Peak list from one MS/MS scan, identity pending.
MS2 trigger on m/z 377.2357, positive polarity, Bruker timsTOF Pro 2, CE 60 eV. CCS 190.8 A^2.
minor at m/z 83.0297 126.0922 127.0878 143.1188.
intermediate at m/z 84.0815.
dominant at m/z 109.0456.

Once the [M+H]+ adduct is accounted for, M = 377.2357 - 1.0073 = 376.2284 Da.
formula_candidates=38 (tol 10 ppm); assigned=C20H29FN4O2; error=+2.6 ppm; rdbe=8
Fragment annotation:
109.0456 C7H6F+, loss of C13H24N4O2; fluorobenzyl
84.0815 C5H10N+, loss of C15H20FN3O2; tetrahydropyridinium (piperidine type)
For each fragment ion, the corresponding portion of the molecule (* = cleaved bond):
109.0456 *Cc1ccc(F)cc1
Identified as CC(=O)NC1CCCN(C(=O)NC2CCN(Cc3ccc(F)cc3)CC2)C1 (molecular formula C20H29FN4O2).
